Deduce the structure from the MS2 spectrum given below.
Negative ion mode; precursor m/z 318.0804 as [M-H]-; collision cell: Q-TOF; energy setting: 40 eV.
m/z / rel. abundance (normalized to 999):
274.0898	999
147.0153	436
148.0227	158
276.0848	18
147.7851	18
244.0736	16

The [M-H]- assignment implies a neutral mass of 318.0804 + 1.0073 = 319.0877 Da.
Mass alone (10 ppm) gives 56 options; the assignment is C16H17NO4S, error -0.5 ppm, RDBE 9.
Working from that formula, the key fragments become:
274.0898 C15H16NO2S-, loss of carbon dioxide (CO2)
148.0227 C8H6NS-, loss of C8H10O4
147.0153 C8H5NS-, loss of C8H11O4
Which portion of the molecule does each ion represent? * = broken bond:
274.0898 *c1cc2cc(NC(=O)CCC3CCCO3)ccc2s1
148.0227 *Nc1ccc2sc(*)cc2c1
147.0153 *Nc1ccc2sc(*)cc2c1
With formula C16H17NO4S, the structure that explains the spectrum is O=C(CCC1CCCO1)Nc1ccc2sc(C(=O)O)cc2c1.
